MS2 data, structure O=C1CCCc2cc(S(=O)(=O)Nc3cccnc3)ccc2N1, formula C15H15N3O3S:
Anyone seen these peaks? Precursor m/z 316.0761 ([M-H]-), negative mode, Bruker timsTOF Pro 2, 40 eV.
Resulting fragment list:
92.0388 <28>[C5H4N2-] 93.0465 <67>[C5H5N2-] 160.0766 <11>[C10H10NO-] 176.0724 <13> 196.0885 <22> 250.0988 <25> 252.1143 <71> 316.0774 <100>[C15H14N3O3S-]
